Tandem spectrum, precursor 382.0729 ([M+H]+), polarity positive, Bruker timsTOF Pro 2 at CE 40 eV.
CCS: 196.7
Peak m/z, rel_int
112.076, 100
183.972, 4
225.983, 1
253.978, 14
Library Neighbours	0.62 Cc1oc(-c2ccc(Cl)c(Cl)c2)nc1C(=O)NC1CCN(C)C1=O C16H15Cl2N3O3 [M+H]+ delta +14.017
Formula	C17H17Cl2N3O3
Fragments	253.978 C11H6Cl2NO2+, 183.972 C8H4Cl2N+, 112.076 C6H10NO+
Smiles	Cc1oc(-c2ccc(Cl)c(Cl)c2)nc1C(=O)NC1CCN(C)C(=O)C1
